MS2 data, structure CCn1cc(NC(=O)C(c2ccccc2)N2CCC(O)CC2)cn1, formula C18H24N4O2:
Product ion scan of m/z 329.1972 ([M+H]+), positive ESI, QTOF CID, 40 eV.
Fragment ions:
STRONG [over 30%]: m/z 190.123 [C12H16NO+],200.119 [C12H14N3+]
MEDIUM [5 to 30%]: m/z 91.055 [C7H7+],102.092 [C5H12NO+],122.072 [C6H8N3+],150.067 [C7H8N3O+],157.077 [C10H9N2+],172.088 [C10H10N3+],185.109 [C12H13N2+],200.082 [C11H10N3O+],228.114 [C13H14N3O+]
WEAK [up to 5%]: m/z 84.081 [C5H10N+],110.072 [C5H8N3+],118.066 [C8H8N+],145.077 [C9H9N2+],183.092 [C12H11N2+],186.116 [C12H14N2+],199.075 [C13H11O2+]
